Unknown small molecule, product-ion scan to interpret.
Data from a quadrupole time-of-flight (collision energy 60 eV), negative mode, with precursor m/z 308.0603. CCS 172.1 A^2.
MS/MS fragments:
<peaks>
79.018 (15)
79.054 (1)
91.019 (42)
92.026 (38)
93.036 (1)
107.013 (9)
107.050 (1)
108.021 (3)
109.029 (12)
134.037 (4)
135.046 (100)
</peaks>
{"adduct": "[M-H]-", "neutral_mass": "309.0671", "fragments": "135.046 C8H7O2-, 92.026 C6H4O-, 91.019 C6H3O-", "formula": "C14H15NO5S", "rdbe": "8", "smiles": "c1cc2c(c(C(=O)NC3(C(=O)O)CCSC3)c1)OCCO2", "name": "3-(2,3-dihydro-1,4-benzodioxine-5-amido)thiolane-3-carboxylic acid"}
